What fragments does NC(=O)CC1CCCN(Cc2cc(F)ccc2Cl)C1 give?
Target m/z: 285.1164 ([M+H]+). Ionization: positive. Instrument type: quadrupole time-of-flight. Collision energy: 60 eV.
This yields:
over 30%: 143.0065 | 5 to 30%: 107.0298, 108.0374, 116.9910 | up to 5%: 83.0295
